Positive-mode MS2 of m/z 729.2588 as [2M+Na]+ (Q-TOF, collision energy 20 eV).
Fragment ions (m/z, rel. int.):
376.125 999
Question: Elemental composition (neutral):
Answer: C17H18F3N3O2
